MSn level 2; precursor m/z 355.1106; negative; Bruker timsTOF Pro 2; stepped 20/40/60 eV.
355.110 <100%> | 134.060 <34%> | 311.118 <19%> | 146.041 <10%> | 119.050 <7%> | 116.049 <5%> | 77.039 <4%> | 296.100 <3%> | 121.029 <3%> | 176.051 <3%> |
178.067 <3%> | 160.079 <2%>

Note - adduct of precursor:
[M-H]-
exact_mass_neutral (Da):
356.1172
Candidate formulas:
C13H25ClN2O5S (+1.7 ppm), C19H17FN2O4 (+1.8 ppm), C10H22FN6O3PS (-4.8 ppm), C13H26FN2O2PS2 (+6.0 ppm), C19H20ClF3O (+6.7 ppm); 102 CHNOPSFCl formulas within 10 ppm
Which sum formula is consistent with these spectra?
C19H17FN2O4
Predicted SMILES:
CN(C(=O)c1cccc(C(=O)O)c1)C1CCN(c2ccccc2F)C1=O
